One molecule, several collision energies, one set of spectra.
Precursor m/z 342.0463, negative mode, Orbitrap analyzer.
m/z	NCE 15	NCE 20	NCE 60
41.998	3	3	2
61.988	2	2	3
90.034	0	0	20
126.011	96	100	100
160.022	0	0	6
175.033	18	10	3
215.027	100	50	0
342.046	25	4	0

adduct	[M-H]-
fragments	126.011 C6H5ClN-; 90.034 C6H4N-
formula	C17H14ClN3OS
smiles	O=C(NCc1ccnc(-c2cccs2)c1)Nc1ccccc1Cl
